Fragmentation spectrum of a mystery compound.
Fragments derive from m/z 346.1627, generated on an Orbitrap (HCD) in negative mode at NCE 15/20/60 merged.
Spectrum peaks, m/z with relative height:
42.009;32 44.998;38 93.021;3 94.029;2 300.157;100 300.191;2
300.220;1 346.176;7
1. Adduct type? [M+HCOO]-
2. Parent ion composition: C15H20N7O3-
3. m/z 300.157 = C14H18N7O-
4. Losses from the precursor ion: CH2O2 (formic acid from the adduct) to 300.157
5. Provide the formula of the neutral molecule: C14H19N7O
6. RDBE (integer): 9
7. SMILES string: CCCn1nnnc1NCc1ccc2c(c1)n(C)c(=O)n2C
